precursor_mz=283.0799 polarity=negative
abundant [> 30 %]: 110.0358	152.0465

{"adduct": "[M-H]-", "formula": "C9H12N6O5", "fragments": "152.0465 C6H6N3O2-, 110.0358 C4H4N3O-", "smiles": "[N-]=[N+]=NC1(CO)OC(n2ccc(N)nc2=O)C(O)C1O", "name": "4'-Azidocytidine", "instrument": "Orbitrap ID-X", "collision_energy": "NCE 15"}
